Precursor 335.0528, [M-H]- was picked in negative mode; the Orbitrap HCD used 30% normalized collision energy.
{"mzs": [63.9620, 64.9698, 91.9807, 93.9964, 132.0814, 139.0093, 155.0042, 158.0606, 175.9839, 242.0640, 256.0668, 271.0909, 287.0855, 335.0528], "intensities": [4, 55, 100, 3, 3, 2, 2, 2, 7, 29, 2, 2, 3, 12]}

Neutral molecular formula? C15H16N2O3S2. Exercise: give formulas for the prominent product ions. 242.0640 C14H12NOS-; 175.9839 C5H6NO2S2-; 91.9807 CH2NO2S-; 64.9698 HO2S-; 63.9620 O2S-. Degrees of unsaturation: 9. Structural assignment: CNS(=O)(=O)c1csc(C(=O)N2CCc3cccc(C)c32)c1.
